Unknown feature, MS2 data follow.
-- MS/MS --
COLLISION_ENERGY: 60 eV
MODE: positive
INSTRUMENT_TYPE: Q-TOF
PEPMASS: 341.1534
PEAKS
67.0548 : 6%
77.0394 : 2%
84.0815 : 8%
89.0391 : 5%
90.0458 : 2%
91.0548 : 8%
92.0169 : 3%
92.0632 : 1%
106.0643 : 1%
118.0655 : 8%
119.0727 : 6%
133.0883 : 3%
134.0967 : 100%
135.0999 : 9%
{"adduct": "[M+H]+", "fragments": "134.0967 C9H12N+; 118.0655 C8H8N+; 84.0815 C5H10N+", "formula": "C16H24N2O4S", "rdbe": "6", "groups": "amide, methoxy, sulfonamide, benzene ring", "smiles": "O(C)CC1CCC1NC(=O)Cc1ccc(S(=O)(=O)N(C)C)cc1"}
